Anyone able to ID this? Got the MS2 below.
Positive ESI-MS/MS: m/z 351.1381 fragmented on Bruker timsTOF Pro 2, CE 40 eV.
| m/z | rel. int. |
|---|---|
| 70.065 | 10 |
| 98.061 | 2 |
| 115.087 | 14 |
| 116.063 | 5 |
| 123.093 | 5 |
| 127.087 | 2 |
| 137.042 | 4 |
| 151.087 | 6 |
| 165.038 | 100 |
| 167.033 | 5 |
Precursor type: [M+H]+
Which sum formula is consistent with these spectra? C17H22N2O4S
Annotated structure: O=C(CCS(=O)(=O)c1ccc2c(c1)CCC2)NC1CCCNC1=O
